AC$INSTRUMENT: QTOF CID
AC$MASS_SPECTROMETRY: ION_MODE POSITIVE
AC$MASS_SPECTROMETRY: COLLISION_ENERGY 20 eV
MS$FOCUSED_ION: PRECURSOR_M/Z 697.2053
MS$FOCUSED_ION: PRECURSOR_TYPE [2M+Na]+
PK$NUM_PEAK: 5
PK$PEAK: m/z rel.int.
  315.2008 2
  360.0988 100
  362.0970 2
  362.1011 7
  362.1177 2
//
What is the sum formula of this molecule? C15H19N3O4S
Fragment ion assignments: 360.0988 C15H19N3NaO4S+
